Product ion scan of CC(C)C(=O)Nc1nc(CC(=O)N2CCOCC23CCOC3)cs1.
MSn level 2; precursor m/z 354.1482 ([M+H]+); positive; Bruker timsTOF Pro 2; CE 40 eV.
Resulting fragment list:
ions:
  183.0594: 100  # C8H11N2OS+
  113.0176: 56  # C4H5N2S+
  144.1027: 47  # C7H14NO2+
  141.0128: 19  # C5H5N2OS+
  184.0577: 14
  83.0502: 13  # C5H7O+
  126.0921: 12  # C7H12NO+
  155.0645: 11  # C7H11N2S+
CCS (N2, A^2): 186.4
